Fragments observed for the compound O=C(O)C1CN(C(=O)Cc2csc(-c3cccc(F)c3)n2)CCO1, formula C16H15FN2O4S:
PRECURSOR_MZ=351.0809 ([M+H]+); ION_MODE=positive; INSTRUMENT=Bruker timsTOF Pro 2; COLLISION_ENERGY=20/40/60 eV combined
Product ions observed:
abundant, above 30% of base peak: [192.0283 / 351.0820]
less abundant, 5-30%: [70.9953 / 86.0603 / 122.0403 / 132.0661 / 220.0230 / 238.0338]
low abundance, below 5%: [194.0236 / 305.0752]
CCS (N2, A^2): 178.3
